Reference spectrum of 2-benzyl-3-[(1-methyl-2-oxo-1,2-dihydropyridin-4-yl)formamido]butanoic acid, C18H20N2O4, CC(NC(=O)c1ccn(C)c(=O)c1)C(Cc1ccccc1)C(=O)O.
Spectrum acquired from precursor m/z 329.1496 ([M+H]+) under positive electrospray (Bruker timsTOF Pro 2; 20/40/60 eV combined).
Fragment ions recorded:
78.0345	42
80.0502	163
91.0549	194
108.0449	149
109.0527	366
116.0623	30
124.0761	57
129.0705	32
131.0859	268
136.0397	471
150.0557	28
150.0922	31
151.0872	191
153.0664	226
154.0504	54
159.0809	421
179.0820	408
205.0615	30
311.1398	48
329.1504	999
CCS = 177.9
